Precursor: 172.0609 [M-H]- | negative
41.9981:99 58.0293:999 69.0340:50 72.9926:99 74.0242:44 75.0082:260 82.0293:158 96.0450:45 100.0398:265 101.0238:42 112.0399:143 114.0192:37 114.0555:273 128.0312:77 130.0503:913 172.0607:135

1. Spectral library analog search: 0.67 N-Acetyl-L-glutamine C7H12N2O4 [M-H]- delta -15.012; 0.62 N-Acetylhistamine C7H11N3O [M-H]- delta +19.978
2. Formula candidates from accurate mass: C7H11NO4 (-3.6 ppm), C8H12FNS (+4.2 ppm)
3. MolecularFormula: C7H11NO4
4. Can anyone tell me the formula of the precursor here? C7H10NO4-
5. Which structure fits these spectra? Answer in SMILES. CC(=O)N1CC(OCC(=O)O)C1
6. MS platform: Orbitrap ID-X
7. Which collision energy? 20% (normalized)
